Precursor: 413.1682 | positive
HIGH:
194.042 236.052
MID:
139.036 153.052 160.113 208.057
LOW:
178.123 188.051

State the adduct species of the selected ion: [M+H]+. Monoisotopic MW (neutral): 412.1598. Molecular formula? C23H22F2N2O3. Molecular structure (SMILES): CC1CN(C(=O)CCc2ncc(-c3c(F)cccc3F)o2)CC(c2ccccc2)O1. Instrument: Bruker timsTOF Pro 2. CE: 40 eV. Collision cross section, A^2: 206.1.
